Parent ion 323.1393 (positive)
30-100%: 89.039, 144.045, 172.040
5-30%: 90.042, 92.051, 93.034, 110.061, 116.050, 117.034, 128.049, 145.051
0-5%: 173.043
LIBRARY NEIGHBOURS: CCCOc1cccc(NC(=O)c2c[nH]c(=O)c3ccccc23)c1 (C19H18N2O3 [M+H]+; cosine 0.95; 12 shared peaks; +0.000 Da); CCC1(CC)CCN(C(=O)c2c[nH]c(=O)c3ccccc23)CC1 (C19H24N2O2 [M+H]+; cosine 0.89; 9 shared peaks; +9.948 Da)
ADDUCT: [M+H]+
NEUTRAL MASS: 322.1317
FORMULA: C19H18N2O3
PRECURSOR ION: C19H19N2O3+
FRAGMENTS: 172.040 C10H6NO2+, 144.045 C9H6NO+, 128.049 C9H6N+, 117.034 C8H5O+, 116.050 C8H6N+, 110.061 C6H8NO+, 93.034 C6H5O+, 89.039 C7H5+
SMILES: N(C(=O)c1c[nH]c(=O)c2ccccc12)c1ccc(OCCC)cc1
INSTRUMENT: Bruker timsTOF Pro 2
COLLISION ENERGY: 60 eV
CCS: 184.0
